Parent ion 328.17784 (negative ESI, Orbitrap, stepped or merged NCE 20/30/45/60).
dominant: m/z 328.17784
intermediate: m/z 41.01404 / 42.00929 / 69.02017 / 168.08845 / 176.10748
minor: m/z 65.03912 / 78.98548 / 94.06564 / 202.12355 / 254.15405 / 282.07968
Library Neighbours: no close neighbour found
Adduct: [M-H]-
Neutral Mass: 329.1852
Candidate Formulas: C17H23N5O2 (-0.2 ppm), C9H27N7O4S (+1.8 ppm), C12H26F3N5S (-3.0 ppm), C12H23F4N5O (+3.8 ppm); 13 CHNOPSFCl formulas within 5 ppm
Formula: C17H23N5O2
Fragments: 176.10748 C11H14NO-, 168.08845 C6H10N5O-, 69.02017 CHN4-, 65.03912 C5H5-
Smiles: CCC(CC(=O)N1CCC(O)(c2nn[nH]n2)CC1)c1ccccc1
